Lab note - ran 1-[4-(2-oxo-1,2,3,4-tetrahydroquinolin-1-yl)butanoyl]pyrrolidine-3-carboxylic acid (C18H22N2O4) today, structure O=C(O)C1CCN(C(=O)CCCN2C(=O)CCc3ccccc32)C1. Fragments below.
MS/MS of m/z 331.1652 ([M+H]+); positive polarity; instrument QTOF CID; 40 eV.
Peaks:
{188.108, 100} [C12H14NO+]
{216.103, 82} [C13H14NO2+]
{184.098, 73} [C9H14NO3+]
{160.077, 45} [C10H10NO+]
{132.082, 34} [C9H10N+]
{170.098, 33} [C12H12N+]
{148.077, 25} [C9H10NO+]
{174.092, 24} [C11H12NO+]
{171.104, 21}
{172.113, 10} [C12H14N+]
{142.051, 9} [C6H8NO3+]
{98.061, 9} [C5H8NO+]
{116.071, 8} [C5H10NO2+]
{130.065, 6} [C9H8N+]
{70.065, 5} [C4H8N+]
{162.093, 4} [C10H12NO+]
{198.092, 4} [C13H12NO+]
{69.034, 2} [C4H5O+]
Collision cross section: 177.8
